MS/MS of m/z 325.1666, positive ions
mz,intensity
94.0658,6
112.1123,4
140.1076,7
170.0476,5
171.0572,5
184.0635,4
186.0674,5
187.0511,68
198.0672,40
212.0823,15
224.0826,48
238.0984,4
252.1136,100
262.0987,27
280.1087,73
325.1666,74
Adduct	[M+H]+
Candidate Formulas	C15H21FN4O3 (-1.4 ppm), C18H20N4O2 (+2.2 ppm), C16H25N2O3P (-2.9 ppm), C13H26FN2O4P (-6.5 ppm), C16H30Cl2O2 (-9.1 ppm); 34 CHNOPSFCl formulas within 10 ppm
Formula	C18H20N4O2
Fragments	280.1087 C16H14N3O2+; 262.0987 C16H12N3O+; 252.1136 C15H14N3O+; 224.0826 C13H10N3O+; 198.0672 C11H8N3O+
Rdbe	11
Smiles	CN(C)C(=O)C1CCN(c2ncnc3c2oc2ccccc23)CC1
Instrument	Bruker timsTOF Pro 2
Collision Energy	40 eV
Ccs	175.0
